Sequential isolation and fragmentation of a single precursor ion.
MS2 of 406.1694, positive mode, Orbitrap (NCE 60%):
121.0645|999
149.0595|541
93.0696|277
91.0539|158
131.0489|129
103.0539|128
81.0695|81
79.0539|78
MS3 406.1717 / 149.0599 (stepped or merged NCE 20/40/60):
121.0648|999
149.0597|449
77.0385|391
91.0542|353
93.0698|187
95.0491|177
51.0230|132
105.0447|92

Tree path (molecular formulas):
C17H28NO10+, minus C8H19NO8 gives C9H9O2+
{"adduct": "[M+NH4]+", "formula": "C17H24O10", "name": "Geniposide", "smiles": "COC(=O)C1=COC(OC2OC(CO)C(O)C(O)C2O)C2C(CO)=CCC12"}
